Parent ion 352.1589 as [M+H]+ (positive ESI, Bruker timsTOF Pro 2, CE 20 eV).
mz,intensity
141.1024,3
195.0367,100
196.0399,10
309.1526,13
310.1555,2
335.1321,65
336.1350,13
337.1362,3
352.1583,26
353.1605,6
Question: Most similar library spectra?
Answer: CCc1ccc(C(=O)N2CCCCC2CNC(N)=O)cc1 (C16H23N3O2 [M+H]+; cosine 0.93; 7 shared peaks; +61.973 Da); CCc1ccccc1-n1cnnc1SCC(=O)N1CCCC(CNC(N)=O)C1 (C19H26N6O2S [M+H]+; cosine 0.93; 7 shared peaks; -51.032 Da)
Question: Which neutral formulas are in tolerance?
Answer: C16H19F2N5O2 (+2.7 ppm), C12H24F3NO7 (+3.2 ppm), C10H21N7O7 (+3.9 ppm), C15H23F2NO6 (+6.5 ppm), C15H27ClFN3OS (-8.9 ppm); 51 CHNOPSFCl formulas within 10 ppm
Question: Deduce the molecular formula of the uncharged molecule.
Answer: C16H19F2N5O2
Question: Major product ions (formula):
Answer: 335.1321 C16H17F2N4O2+; 309.1526 C15H19F2N4O+; 195.0367 C9H5F2N2O+
Question: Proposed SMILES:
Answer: C1CC(CNC(=O)c2ccc3[nH]c(C(F)F)nc3c2)CN(C(N)=O)C1
